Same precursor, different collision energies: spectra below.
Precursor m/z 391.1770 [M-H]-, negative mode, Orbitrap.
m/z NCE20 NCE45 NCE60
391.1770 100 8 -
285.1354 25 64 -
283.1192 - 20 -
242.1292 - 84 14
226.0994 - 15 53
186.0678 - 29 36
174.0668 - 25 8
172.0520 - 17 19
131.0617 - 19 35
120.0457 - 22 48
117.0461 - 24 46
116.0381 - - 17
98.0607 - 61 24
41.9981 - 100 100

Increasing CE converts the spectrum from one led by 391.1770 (C22H23N4O3-) to one led by 41.9981 (CNO-).
Formula	C22H24N4O3
Smiles	COc1ccccc1CNC(=O)C1CCCN(C(=O)c2ccc3[nH]ncc3c2)C1
